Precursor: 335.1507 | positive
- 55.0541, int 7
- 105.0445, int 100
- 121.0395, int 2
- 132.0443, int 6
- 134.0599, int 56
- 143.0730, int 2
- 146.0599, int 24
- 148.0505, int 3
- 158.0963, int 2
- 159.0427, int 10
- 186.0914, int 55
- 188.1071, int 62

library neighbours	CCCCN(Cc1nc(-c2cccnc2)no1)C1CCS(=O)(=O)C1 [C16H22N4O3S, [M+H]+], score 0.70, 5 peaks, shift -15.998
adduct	[M+H]+
neutral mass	334.1430
candidate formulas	C10H20FN8O2P (+1.0 ppm), C19H18N4O2 (+1.3 ppm), C13H24Cl2N6 (-1.6 ppm), C11H19F5N4O2 (+1.8 ppm), C9H19FN10OS (-4.1 ppm); 30 CHNOPSFCl formulas within 5 ppm
formula	C19H18N4O2
fragments	188.1071 C12H14NO+, 134.0599 C8H8NO+, 105.0445 C6H5N2+
groups	lactam, benzene ring, pyridine
smiles	CC(C)C(c1nc(-c2cccnc2)no1)N1Cc2ccccc2C1=O
instrument	Orbitrap ID-X
collision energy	NCE 45%
